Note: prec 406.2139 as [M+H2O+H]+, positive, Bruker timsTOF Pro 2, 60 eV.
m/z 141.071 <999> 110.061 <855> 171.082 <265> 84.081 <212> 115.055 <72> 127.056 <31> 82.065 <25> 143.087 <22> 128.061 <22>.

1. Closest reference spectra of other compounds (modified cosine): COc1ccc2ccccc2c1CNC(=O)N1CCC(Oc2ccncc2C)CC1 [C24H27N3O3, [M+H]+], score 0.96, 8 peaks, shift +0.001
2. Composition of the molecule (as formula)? C21H29N3O2S
3. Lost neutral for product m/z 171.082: C9H21N3O2S
4. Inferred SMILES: COc1ccc(C2CCCCCN2C(=O)CNC(C)(C)c2nccs2)cc1
